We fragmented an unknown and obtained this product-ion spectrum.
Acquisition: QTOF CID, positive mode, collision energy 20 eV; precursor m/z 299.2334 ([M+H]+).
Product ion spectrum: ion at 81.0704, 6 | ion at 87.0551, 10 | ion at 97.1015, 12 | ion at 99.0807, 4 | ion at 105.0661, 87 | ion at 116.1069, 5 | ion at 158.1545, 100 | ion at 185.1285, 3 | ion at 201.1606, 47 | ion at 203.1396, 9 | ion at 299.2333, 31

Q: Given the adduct [M+H]+, what is the neutral mass? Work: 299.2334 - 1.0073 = 298.2261 Da.
Q: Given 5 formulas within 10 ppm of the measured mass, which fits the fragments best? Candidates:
C16H30N2O3 +1.6 ppm, 100%
C14H27FN6 -6.7 ppm, 6%
C9H27FN8O2 +6.8 ppm, 68%
C14H29F3N2O +9.8 ppm, 37%
Most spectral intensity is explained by C16H30N2O3; it sits at +1.6 ppm with RDBE 3.
Fragment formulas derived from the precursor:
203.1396 C9H19N2O3+, loss of C7H12
201.1606 C10H21N2O2+, loss of C6H10O
158.1545 C9H20NO+, loss of C7H11NO2
105.0661 C3H9N2O2+, loss of C13H22O
97.1015 C7H13+, loss of C9H18N2O3
87.0551 C3H7N2O+, loss of C13H24O2
81.0704 C6H9+, loss of C10H22N2O3
Product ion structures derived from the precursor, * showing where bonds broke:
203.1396 *OCCNC(=O)NC(C)(CO)C1CC1
201.1606 *NC(=O)NCCOC1CCCCC1C
158.1545 *NCCOC1CCCCC1C
105.0661 *NC(=O)NCCO*
Formula C16H30N2O3 - structure CC1CCCCC1OCCNC(=O)NC(C)(CO)C1CC1.
No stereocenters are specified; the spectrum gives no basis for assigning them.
